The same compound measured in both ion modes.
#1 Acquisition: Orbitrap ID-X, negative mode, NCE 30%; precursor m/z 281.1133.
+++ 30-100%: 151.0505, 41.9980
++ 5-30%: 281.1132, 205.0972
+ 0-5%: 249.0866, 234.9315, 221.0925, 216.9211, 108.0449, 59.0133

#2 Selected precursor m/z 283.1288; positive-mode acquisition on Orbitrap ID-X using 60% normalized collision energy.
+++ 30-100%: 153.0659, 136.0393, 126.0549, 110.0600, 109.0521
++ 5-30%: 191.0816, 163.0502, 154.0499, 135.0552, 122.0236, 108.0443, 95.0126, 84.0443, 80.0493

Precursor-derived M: 282.1206 from 281.1133 as [M-H]-; 282.1215 from 283.1288 as [M+H]+.
Formula:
C13H18N2O5
Annotated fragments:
from the [M+H]+ precursor, 153.0659 C7H9N2O2+; 136.0393 C7H6NO2+; 126.0549 C6H8NO2+; 110.0600 C6H8NO+; 109.0521 C6H7NO+
Deduced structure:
COCC(C)(CC(=O)O)NC(=O)c1ccc(=O)n(C)c1
